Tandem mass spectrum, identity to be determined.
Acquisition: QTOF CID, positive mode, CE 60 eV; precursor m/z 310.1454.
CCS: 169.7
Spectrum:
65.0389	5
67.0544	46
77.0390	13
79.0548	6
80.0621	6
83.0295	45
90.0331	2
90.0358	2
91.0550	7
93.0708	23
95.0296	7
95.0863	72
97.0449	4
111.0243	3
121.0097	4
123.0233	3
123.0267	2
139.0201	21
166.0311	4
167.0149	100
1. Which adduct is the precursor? [M+H]+
2. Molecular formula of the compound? C16H20FNO4
3. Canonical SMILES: c1cc(C(=O)O)cc(F)c1C(=O)NC1(COC)CCCCC1
